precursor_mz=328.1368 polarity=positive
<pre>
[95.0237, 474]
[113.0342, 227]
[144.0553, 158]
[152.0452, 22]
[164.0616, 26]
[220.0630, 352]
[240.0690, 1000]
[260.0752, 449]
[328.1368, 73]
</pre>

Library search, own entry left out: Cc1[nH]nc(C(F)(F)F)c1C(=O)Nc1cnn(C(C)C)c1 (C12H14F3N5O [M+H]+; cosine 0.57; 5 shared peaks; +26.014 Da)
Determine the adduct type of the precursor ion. [M+H]+
Monoisotopic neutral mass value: 327.1307
Formula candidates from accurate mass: C11H17N7O5 (+1.2 ppm), C14H16F3N5O (-3.6 ppm), C10H22ClN5O5 (-4.3 ppm), C14H21F4NOS (+4.7 ppm); 20 CHNOPSFCl formulas within 5 ppm
Formula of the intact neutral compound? C14H16F3N5O
Structure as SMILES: C1CCC(n2nccc2C(=O)Nc2cn(C)nc2C(F)(F)F)C1
MS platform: Orbitrap ID-X
Which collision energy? merged NCE 15/20/60
